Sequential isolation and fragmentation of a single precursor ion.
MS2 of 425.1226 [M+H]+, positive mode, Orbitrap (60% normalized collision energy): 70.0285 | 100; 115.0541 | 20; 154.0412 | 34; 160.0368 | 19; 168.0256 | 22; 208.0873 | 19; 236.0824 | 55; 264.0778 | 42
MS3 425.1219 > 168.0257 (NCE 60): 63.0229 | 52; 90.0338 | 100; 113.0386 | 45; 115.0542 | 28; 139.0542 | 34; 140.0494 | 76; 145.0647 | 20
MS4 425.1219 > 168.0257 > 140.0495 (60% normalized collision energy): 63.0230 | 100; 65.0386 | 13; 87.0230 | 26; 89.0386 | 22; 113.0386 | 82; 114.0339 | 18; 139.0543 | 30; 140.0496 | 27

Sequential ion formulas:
C22H16F3N4O2+ -(C14H12FN3O)-> C8H4F2NO+
Formula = C22H15F3N4O2
Smiles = Nc1nccc(Oc2ccc3c(C(=O)Nc4cccc(C(F)(F)F)c4)cccc3c2)n1
